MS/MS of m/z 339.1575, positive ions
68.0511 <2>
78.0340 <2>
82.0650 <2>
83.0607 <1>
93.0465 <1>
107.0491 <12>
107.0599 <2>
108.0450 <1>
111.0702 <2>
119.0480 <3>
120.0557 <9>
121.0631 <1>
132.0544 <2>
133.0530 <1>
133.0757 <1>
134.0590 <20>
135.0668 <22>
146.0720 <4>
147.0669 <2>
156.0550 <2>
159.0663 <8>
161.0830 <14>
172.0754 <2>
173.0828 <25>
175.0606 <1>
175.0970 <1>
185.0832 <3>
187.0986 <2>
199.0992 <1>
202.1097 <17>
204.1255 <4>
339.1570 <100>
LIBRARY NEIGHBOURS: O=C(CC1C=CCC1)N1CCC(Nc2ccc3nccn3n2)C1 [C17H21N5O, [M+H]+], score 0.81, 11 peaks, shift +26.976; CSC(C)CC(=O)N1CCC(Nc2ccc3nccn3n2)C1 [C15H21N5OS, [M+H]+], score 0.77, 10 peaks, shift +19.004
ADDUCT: [M+H]+
FORMULA: C17H18N6O2
FRAGMENTS: 204.1255 C10H14N5+; 202.1097 C10H12N5+; 173.0828 C9H9N4+; 161.0830 C8H9N4+; 159.0663 C8H7N4+; 146.0720 C8H8N3+; 135.0668 C6H7N4+; 120.0557 C6H6N3+
SMILES: O=C(COc1cccnc1)N1CCC(Nc2ccc3nccn3n2)C1
INSTRUMENT: Bruker timsTOF Pro 2
COLLISION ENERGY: stepped 20/40/60 eV
CCS: 175.2
